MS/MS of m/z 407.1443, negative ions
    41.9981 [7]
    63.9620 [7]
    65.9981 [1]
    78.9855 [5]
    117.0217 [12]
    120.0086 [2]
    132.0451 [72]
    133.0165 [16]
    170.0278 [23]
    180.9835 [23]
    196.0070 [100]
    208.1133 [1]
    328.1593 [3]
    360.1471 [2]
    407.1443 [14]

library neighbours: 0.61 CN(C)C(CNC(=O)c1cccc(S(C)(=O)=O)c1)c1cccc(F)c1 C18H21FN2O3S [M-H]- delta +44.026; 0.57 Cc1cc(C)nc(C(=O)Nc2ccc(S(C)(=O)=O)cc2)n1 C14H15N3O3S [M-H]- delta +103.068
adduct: [M-H]-
candidate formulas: C31H20O (+0.4 ppm), C23H24N2O3S (+2.0 ppm), C11H25FN4O11 (+2.9 ppm); 86 CHNOPSFCl formulas within 5 ppm
formula: C23H24N2O3S
fragments: 196.0070 C8H6NO3S-; 180.9835 C7H3NO3S-; 170.0278 C7H8NO2S-; 132.0451 C8H6NO-; 117.0217 C7H3NO-
diagnostic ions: 41.9981 = cyanate
smiles: CS(=O)(=O)c1cccc(NC(=O)N2CCC(c3cccc4ccccc34)CC2)c1
instrument: Orbitrap ID-X
collision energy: NCE 45
